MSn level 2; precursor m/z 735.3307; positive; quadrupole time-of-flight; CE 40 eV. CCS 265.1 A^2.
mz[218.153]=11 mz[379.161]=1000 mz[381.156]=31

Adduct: [2M+Na]+
Neutral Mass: 356.1705
Formula: C16H28N4OS2
Precursor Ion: C32H56N8NaO2S4+
Name: N-cyclohexyl-2-{[5-(dimethylamino)-1,3,4-thiadiazol-2-yl]sulfanyl}-N,3-dimethylbutanamide
Smiles: CC(C)C(Sc1nnc(N(C)C)s1)C(=O)N(C)C1CCCCC1
